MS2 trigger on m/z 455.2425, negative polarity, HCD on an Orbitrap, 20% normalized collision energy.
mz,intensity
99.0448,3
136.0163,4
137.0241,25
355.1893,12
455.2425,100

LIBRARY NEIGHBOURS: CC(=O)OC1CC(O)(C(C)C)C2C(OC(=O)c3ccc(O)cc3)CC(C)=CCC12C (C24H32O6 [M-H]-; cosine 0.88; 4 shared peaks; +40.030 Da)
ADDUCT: [M-H]-
FORMULA: C27H36O6
FRAGMENTS: 355.1893 C22H27O4-; 137.0241 C7H5O3-; 136.0163 C7H4O3-
CLASS: Prenol lipids / Sesquiterpenoids
NP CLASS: Terpenoids / Sesquiterpenoids / Daucane sesquiterpenoids
SMILES: CC=C(C)C(=O)OC1C=C(C)CC(OC(=O)c2ccc(O)cc2)C2C1(C)CCC2(O)C(C)C
REPORTED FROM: Ferula communis, Ferula vesceritensis
